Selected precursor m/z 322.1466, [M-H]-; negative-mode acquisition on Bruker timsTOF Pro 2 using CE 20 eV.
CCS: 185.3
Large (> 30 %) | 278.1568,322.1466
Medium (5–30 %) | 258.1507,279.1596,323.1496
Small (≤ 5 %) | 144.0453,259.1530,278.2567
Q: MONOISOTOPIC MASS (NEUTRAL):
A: 323.1533
Q: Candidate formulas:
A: C17H22FNO4 (+1.8 ppm), C13H21N7OS (+3.2 ppm), C15H19F2N5O (-5.8 ppm), C10H19F2N7O3 (+6.6 ppm), C15H22ClN5O (+8.0 ppm); 31 CHNOPSFCl formulas within 10 ppm
Q: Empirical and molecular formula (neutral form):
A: C17H22FNO4
Q: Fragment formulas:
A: 278.1568 C16H21FNO2-
Q: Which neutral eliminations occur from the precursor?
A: CO2 (carbon dioxide) to 278.1568
Q: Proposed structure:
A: CCCC1(COC)CCCN1C(=O)c1ccc(C(=O)O)cc1F
